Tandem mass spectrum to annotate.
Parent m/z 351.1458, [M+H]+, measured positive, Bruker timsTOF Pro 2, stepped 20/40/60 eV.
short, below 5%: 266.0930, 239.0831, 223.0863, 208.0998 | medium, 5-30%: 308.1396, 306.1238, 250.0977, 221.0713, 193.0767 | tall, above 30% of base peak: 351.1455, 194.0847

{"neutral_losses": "CHNO (isocyanic acid) to 308.1396", "formula": "C19H18N4O3", "name": "4-[4-(1H-1,3-benzodiazol-1-yl)benzoyl]morpholine-3-carboxamide", "smiles": "NC(=O)C1COCCN1C(=O)c1ccc(-n2cnc3ccccc32)cc1"}
